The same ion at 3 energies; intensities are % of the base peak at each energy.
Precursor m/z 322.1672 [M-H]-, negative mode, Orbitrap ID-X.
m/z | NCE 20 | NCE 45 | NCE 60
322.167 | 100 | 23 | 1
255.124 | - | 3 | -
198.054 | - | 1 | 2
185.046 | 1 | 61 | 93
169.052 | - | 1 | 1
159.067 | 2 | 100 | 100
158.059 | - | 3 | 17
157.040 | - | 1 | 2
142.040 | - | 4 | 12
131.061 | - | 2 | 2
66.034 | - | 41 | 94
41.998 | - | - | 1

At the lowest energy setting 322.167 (C18H20N5O-) is the base peak; at the highest, 159.067 (C8H7N4-) is.
FRAGMENTS	185.046 C9H5N4O-, 159.067 C8H7N4-, 158.059 C8H6N4-, 142.040 C8H4N3-, 66.034 C4H4N-
FORMULA	C18H21N5O
SMILES	CC(C)CC(C(=O)Nc1cccc(-c2ncn[nH]2)c1)n1cccc1
